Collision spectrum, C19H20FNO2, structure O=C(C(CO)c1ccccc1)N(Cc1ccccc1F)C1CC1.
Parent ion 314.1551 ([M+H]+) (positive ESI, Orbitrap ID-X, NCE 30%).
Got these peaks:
199.0919  5
166.1026  29
121.0645  13
117.0697  5
109.0445  100
103.0538  3
